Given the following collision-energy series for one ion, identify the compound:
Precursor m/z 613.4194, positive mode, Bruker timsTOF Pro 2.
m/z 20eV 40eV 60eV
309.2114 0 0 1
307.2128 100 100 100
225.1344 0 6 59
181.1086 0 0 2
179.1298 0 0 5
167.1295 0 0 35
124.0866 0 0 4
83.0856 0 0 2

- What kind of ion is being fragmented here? [2M+H]+
- Note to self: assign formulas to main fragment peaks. 307.2128 C16H27N4O2+, 225.1344 C10H17N4O2+, 167.1295 C8H15N4+
- Write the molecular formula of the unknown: C16H26N4O2
- Canonical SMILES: CC(C)c1nnc2n1CCN(C(=O)COC1CCCCC1)C2
